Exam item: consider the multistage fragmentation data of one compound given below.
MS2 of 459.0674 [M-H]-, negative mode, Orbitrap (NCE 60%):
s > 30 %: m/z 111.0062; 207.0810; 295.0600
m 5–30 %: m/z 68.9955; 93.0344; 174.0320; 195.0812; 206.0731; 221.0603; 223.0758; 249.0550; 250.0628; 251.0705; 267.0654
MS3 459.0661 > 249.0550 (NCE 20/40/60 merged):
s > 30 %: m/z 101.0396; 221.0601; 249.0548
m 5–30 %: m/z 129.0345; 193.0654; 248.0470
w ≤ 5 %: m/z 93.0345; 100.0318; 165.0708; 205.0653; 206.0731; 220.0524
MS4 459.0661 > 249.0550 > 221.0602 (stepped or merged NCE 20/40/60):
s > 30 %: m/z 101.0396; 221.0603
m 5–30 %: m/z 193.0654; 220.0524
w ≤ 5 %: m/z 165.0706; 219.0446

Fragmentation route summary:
C21H13F6O5- -(C10H4F2O3)-> C11H9F4O2- -(CO)-> C10H9F4O-
Q: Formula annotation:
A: C21H14F6O5
Q: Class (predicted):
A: Hydroxycoumarins
Q: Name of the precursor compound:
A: Tecarfarin
Q: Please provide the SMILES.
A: C(F)(F)(F)C(C)(OC(=O)c1ccc(Cc2c(O)c3ccccc3oc2=O)cc1)C(F)(F)F
